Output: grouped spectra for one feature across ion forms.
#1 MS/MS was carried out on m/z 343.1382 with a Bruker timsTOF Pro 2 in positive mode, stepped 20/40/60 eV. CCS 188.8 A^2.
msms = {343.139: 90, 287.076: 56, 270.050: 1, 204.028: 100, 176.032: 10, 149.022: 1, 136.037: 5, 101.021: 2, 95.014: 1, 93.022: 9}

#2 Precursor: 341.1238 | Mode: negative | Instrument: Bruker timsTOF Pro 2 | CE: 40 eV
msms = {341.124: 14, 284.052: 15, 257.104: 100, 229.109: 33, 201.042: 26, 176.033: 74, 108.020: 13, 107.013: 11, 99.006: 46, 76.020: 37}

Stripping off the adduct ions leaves 342.1309 from 343.1382 as [M+H]+; 342.1311 from 341.1238 as [M-H]-.
Formula: C15H17F3N4O2
Fragments: from the [M+H]+ precursor, 287.076 C11H10F3N4O2+; 204.028 C8H5F3NO2+; 176.032 C7H5F3NO+
Name: N-[1-(2-methylpropyl)-1H-pyrazol-4-yl]-6-(2,2,2-trifluoroethoxy)pyridine-3-carboxamide
Smiles: CC(C)Cn1cc(NC(=O)c2ccc(OCC(F)(F)F)nc2)cn1
